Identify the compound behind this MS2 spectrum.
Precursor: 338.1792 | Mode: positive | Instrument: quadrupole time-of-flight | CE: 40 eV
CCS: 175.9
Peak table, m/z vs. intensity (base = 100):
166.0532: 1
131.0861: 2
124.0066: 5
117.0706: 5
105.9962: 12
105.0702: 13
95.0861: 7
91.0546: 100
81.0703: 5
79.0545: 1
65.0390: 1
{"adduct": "[M+H]+", "formula": "C18H27NO3S", "smiles": "C1CCC(Cc2ccccc2)C(NC(=O)CS(=O)(=O)C(C)C)C1"}
